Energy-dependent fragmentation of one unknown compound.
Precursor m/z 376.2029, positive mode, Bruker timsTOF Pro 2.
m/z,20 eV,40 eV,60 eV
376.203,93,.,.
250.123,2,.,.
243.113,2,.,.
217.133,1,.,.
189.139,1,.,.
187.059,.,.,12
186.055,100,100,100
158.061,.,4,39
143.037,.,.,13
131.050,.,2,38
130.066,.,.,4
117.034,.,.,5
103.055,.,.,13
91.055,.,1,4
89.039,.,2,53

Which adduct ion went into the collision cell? [M+H]+. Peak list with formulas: 186.055 C11H8NO2+, 158.061 C10H8NO+, 143.037 C9H5NO+, 103.055 C8H7+, 89.039 C7H5+. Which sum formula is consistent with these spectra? C23H25N3O2. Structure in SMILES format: N1(C(=O)c2cn(C)c(=O)c3ccccc23)CCCN(Cc2ccccc2)CC1.
